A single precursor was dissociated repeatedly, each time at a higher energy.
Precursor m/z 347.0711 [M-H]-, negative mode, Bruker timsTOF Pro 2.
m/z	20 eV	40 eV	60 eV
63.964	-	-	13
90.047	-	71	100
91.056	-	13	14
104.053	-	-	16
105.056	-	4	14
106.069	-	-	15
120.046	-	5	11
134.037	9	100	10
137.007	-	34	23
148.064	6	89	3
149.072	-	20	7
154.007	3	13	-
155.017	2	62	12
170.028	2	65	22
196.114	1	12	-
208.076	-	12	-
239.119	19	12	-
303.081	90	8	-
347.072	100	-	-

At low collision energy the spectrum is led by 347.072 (C16H15N2O5S-); at high energy, 90.047 (C7H6-) takes over.
Q: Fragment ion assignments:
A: 303.081 C15H15N2O3S-; 170.028 C7H8NO2S-; 155.017 C7H7O2S-; 149.072 C8H9N2O-; 148.064 C8H8N2O-; 137.007 C7H5OS-; 134.037 C8H6O2-; 120.046 C7H6NO-
Q: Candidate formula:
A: C16H16N2O5S
Q: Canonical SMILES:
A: Cc1cc(C(=O)O)ccc1S(=O)(=O)N(C)c1ccc(C(N)=O)cc1
